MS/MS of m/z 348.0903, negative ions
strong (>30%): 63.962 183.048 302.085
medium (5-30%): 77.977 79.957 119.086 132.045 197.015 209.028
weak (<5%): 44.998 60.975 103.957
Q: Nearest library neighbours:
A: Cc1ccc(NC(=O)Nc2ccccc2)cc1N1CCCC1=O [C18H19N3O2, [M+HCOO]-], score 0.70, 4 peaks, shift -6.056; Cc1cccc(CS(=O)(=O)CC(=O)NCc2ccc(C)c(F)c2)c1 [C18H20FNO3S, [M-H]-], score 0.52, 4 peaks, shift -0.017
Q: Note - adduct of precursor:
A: [M+HCOO]-
Q: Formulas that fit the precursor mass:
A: C11H24Cl2NO2P (-0.2 ppm), C8H21N3O5S2 (-0.5 ppm), C10H18N5O2PS (+0.7 ppm), C16H17NO3S (-2.7 ppm), C8H16ClF2N5O3 (+3.7 ppm); 23 CHNOPSFCl formulas within 5 ppm
Q: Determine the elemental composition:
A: C16H17NO3S
Q: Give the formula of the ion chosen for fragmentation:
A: C17H18NO5S-
Q: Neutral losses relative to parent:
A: CH2O2 (formic acid from the adduct) to 302.085
Q: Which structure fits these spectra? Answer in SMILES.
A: S(=O)(=O)(CC(=O)Nc1ccccc1)Cc1ccc(C)cc1
Q: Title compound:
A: 2-[(4-methylbenzyl)sulfonyl]-N-phenylacetamide
Q: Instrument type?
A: Orbitrap ID-X
Q: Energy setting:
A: NCE 20/30/60 merged
